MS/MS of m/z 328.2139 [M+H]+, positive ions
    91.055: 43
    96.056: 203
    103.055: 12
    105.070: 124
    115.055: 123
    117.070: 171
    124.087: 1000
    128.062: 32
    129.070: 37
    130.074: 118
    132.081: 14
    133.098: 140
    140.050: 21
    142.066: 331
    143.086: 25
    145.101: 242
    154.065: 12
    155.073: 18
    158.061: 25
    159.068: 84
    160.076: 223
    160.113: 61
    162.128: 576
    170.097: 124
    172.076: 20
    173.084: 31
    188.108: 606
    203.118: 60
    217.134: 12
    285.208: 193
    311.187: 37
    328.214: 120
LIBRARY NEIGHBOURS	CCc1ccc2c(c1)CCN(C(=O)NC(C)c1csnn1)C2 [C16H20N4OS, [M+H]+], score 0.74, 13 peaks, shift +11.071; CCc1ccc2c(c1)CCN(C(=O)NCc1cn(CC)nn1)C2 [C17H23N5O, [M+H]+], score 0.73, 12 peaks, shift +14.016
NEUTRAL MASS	327.2059
FORMULA	C18H25N5O
GROUPS	urea; benzene ring
SMILES	n1(CC)nc(C)c(CNC(=O)N2CCc3cc(CC)ccc3C2)n1
INSTRUMENT	Bruker timsTOF Pro 2
COLLISION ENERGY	20/40/60 eV combined
CCS	187.9
